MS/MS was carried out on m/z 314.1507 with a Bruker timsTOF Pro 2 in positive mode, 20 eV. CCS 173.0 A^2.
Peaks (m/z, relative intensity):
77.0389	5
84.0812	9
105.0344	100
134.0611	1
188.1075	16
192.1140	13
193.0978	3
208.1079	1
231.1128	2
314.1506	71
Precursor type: [M+H]+. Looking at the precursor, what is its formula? C17H20N3O3+. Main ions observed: 192.1140 C10H14N3O+, 188.1075 C12H14NO+, 105.0344 C7H5O+, 84.0812 C5H10N+, 77.0389 C6H5+. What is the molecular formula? C17H19N3O3. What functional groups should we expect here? amide, benzene ring, piperidine. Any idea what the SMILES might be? Cc1cc(C(=O)NC2CCCN(C(=O)c3ccccc3)C2)no1. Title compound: N-(1-benzoylpiperidin-3-yl)-5-methyl-1,2-oxazole-3-carboxamide.
